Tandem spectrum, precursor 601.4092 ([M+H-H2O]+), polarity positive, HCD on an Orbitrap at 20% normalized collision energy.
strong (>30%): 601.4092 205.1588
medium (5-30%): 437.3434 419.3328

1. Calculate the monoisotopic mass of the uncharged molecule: 618.4132
2. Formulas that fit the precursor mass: C36H57F2N2O2P (-0.1 ppm), C32H62F4O2S2 (-0.4 ppm), C36H58O8 (-1.1 ppm), C31H60Cl2N6O2 (-4.8 ppm); 105 CHNOPSFCl formulas within 5 ppm
3. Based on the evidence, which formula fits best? C36H58O8
4. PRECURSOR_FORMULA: C36H57O7+
5. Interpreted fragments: 437.3434 C30H45O2+, 419.3328 C30H43O+, 205.1588 C14H21O+
6. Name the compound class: Lipids and lipid-like molecules > Prenol lipids
7. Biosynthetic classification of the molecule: Terpenoids > Triterpenoids
8. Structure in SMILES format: CC1OC(OC2CCC3(C)C(CCC4(C)C3C=CC35OCC6(CCC(C)(C)CC63)C(O)CC45C)C2(C)CO)C(O)C(O)C1O
9. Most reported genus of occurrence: Bupleurum
